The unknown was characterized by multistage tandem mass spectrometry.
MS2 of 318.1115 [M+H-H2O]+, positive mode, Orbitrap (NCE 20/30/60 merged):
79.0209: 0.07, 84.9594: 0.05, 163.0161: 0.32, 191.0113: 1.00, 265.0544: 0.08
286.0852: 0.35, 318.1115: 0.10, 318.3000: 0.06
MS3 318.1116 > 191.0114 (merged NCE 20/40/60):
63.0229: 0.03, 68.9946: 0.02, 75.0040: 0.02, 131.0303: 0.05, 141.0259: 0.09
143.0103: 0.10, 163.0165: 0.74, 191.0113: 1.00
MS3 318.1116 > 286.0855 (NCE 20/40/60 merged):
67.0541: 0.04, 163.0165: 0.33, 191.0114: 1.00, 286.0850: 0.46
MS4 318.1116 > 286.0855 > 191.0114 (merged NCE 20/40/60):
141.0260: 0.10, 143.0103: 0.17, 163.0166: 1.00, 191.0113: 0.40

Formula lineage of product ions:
C15H16F4NO2+ -(C7H13NO)-> C8H3F4O+
C15H16F4NO2+ -(CH4O)-> C14H12F4NO+ -(C6H9N)-> C8H3F4O+
- Formula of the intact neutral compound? C15H17F4NO3
- Report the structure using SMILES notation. COCC1(O)CCN(C(=O)c2cc(C(F)(F)F)ccc2F)CC1
- Which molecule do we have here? 1-[2-fluoro-5-(trifluoromethyl)benzoyl]-4-(methoxymethyl)piperidin-4-ol
